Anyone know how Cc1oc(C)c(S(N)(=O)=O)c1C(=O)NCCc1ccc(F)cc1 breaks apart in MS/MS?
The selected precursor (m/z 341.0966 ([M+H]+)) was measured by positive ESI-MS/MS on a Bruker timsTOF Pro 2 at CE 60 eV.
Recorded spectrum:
moderate (5–30 %): [139.0394; 68.0497; 138.0315; 67.0179; 137.0239; 165.9964; 82.0649; 84.0442]
intense (> 30 %): [103.0546 [C8H7+]; 77.0385 [C6H5+]; 110.0602 [C6H8NO+]; 123.0607 [C8H8F+]]
